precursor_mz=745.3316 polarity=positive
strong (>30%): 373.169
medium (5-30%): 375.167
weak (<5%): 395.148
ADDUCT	[2M+H]+
NEUTRAL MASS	372.1620
FORMULA	C19H24N4O2S
FRAGMENTS	373.169 C19H25N4O2S+
RDBE	10
INSTRUMENT	Bruker timsTOF Pro 2
COLLISION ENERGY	20 eV
CCS	264.9
